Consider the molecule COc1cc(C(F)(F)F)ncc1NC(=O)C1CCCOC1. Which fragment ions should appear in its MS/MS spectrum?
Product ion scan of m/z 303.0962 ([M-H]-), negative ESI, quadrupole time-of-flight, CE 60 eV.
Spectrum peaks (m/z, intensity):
132.9910 4
133.0134 3
134.9989 3
155.0058 12 C6HF2N2O-
176.0198 13 C6H3F3N2O-
183.0003 9 C7HF2N2O2-
187.0112 3
203.0077 100 C7H2F3N2O2-
